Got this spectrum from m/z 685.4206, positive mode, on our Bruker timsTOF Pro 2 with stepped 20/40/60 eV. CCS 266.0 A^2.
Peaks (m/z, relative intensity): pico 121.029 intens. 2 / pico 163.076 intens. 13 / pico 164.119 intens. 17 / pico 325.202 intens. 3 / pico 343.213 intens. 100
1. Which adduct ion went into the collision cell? [2M+H]+
2. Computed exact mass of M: 342.2056
3. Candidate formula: C19H26N4O2
4. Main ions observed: 343.213 C19H27N4O2+; 164.119 C9H14N3+; 163.076 C10H11O2+
5. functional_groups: amide, benzene ring
6. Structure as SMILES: CCCOc1ccc(C(=O)NCCc2nnc3n2CCCCC3)cc1
